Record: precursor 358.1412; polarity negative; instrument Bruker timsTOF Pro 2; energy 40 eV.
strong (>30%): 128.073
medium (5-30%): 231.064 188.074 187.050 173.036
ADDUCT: [M-H]-
CANDIDATE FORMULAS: C18H21N3O5 (+1.0 ppm), C16H26NO6P (-3.6 ppm), C11H26FN5O3S2 (+6.6 ppm), C14H17N9O3 (+8.5 ppm); 71 CHNOPSFCl formulas within 10 ppm
FORMULA: C18H21N3O5
PRECURSOR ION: C18H20N3O5-
FRAGMENTS: 188.074 C11H10NO2-, 187.050 C10H7N2O2-, 173.036 C9H5N2O2-, 128.073 C6H10NO2-
SMILES: O=C(CCc1nc(-c2ccc(OC)cc2)no1)N1CCC(C)(C(=O)O)C1
